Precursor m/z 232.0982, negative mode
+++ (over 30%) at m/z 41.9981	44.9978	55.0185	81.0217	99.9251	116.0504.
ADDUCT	[M-H]-
FORMULA	C13H15NO3
FRAGMENTS	55.0185 C3H3O-; 44.9978 CHO2-; 41.9981 CNO-
DIAGNOSTIC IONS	41.9981 = cyanate
SMILES	Cc1ccc(CN2CC(C(=O)O)CC2=O)cc1
INSTRUMENT	Orbitrap ID-X
COLLISION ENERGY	NCE 60
